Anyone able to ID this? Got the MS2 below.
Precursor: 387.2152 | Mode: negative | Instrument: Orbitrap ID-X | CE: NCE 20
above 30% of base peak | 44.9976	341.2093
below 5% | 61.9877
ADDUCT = [M+HCOO]-
FORMULA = C18H26N6O
SMILES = CCC(CC)C(=O)NCCNc1ccc(Nc2cccc(C)n2)nn1
